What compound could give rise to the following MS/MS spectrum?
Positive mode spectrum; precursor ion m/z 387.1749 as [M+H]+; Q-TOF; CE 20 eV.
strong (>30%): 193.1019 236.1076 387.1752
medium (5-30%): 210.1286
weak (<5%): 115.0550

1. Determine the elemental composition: C21H26N2O3S
2. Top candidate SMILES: CC(C)S(=O)(=O)CCNC(=O)N1Cc2ccccc2C(c2ccccc2)C1
